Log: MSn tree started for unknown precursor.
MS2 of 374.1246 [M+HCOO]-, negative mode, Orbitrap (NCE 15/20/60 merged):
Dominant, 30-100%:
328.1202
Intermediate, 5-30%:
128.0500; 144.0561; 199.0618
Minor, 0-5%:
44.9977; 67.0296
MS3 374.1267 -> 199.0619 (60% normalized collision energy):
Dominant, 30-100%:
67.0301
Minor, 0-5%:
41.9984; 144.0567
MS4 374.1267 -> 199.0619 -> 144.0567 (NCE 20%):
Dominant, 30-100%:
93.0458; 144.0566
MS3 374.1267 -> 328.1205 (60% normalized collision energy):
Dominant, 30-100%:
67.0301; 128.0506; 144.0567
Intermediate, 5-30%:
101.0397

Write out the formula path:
C20H16N5O3- -(C10H9NO2)-> C10H7N4O- -(C2HNO)-> C8H6N3-
C20H16N5O3- -(CH2O2)-> C19H14N5O-
formula: C19H15N5O
smiles: O=C(NCc1ccnc(-n2ccnc2)c1)c1cncc2ccccc12
